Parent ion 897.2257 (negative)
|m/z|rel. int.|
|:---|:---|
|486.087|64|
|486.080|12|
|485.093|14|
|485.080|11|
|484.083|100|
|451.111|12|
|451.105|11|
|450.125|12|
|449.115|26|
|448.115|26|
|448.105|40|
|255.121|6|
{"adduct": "[2M-H]-", "formula": "C21H24ClN3O4S", "instrument": "Bruker timsTOF Pro 2", "collision_energy": "20 eV", "ccs": "282.8"}
